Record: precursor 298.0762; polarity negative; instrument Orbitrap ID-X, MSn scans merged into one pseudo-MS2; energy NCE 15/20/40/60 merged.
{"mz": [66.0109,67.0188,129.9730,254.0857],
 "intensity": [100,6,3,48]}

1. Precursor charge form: [M-H]-
2. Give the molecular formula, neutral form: C13H17NO5S
3. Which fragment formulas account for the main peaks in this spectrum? 254.0857 C12H16NO3S-, 67.0188 C4H3O-, 66.0109 C4H2O-
4. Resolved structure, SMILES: CC(C1CC1)N(C1CC1)S(=O)(=O)c1occc1C(=O)O
